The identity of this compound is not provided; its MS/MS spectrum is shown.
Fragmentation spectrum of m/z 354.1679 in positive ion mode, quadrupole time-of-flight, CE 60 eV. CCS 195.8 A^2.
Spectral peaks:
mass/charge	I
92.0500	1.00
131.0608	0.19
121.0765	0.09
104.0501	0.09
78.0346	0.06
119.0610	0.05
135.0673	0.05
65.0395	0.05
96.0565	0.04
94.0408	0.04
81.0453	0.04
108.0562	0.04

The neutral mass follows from [M+H]+ as 354.1679 - 1.0073 = 353.1606 Da.
Accurate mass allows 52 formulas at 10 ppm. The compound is C17H19N7O2 (+1.7 ppm, 12 rings plus double bonds).
Peak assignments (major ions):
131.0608 C8H7N2+, loss of C9H13N5O2
121.0765 C7H9N2+, loss of C10H11N5O2
119.0610 C7H7N2+, loss of C10H13N5O2
104.0501 C7H6N+, loss of C10H14N6O2
96.0565 C4H6N3+, loss of C13H14N4O2
94.0408 C4H4N3+, loss of C13H16N4O2
92.0500 C6H6N+, loss of C11H14N6O2
78.0346 C5H4N+, loss of C12H16N6O2
65.0395 C5H5+, loss of C12H15N7O2
We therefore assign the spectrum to O=C(Nc1cnn(CC2CCCO2)c1)c1cn(Cc2ccccn2)nn1, a compound of formula C17H19N7O2.
